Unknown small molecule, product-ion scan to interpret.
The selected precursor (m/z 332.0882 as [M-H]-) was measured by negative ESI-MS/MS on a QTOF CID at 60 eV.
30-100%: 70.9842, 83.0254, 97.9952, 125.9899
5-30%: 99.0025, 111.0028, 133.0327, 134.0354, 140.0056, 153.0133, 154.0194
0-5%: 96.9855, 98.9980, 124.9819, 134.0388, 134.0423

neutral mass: 333.0947
precursor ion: C16H15FN3O2S-
fragments: 153.0133 C6H5N2OS-, 99.0025 C3H3N2S-, 96.9855 C3HN2S-
formula: C16H16FN3O2S
rdbe: 10
groups: amide; benzene ring; thiazole; aryl fluoride
name: N-cyclopropyl-2-acetamido-N-[(4-fluorophenyl)methyl]-1,3-thiazole-4-carboxamide
smiles: c1(NC(C)=O)nc(C(=O)N(Cc2ccc(F)cc2)C2CC2)cs1
